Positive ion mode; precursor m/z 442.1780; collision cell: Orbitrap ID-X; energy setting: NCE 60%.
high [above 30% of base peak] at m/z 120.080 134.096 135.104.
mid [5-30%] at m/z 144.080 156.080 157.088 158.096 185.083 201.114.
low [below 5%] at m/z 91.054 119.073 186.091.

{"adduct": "[M+H]+", "formula": "C23H27N3O4S", "name": "N-(3-ETHYL-4-{4-METHYL-3-[(2,4,6-TRIMETHYLPHENYL)SULFAMOYL]PHENYL}-1,2-OXAZOL-5-YL)ACETAMIDE", "smiles": "CCc1noc(NC(C)=O)c1-c1ccc(C)c(S(=O)(=O)Nc2c(C)cc(C)cc2C)c1"}
